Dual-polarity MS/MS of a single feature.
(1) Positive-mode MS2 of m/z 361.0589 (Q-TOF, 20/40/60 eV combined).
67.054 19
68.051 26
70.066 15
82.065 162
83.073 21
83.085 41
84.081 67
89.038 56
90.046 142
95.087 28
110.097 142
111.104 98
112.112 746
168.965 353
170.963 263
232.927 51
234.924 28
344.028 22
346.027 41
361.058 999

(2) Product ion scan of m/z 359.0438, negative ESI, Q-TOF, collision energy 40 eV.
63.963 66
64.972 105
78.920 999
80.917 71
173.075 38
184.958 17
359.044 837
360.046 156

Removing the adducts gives 360.0516 from 361.0589 as [M+H]+; 360.0511 from 359.0438 as [M-H]-.
formula	C14H21BrN2O2S
fragments	from the [M+H]+ precursor, 168.965 C7H6Br+; 112.112 C7H14N+; 110.097 C7H12N+; 90.046 C7H6+; 82.065 C5H8N+
smiles	Cc1c(Br)cccc1S(=O)(=O)NCCC1CCCNC1
